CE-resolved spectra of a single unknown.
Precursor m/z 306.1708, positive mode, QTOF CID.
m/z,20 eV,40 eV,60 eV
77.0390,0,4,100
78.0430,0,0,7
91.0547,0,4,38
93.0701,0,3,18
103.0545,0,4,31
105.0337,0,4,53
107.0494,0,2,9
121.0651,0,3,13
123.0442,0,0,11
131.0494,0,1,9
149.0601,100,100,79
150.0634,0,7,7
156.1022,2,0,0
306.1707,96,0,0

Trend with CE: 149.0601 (C9H9O2+) dominant early, 77.0390 (C6H5+) dominant late.
ADDUCT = [M+H]+
FORMULA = C17H23NO4
SMILES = CCOC(=O)C1CCCN(Cc2cccc3c2OCCO3)C1
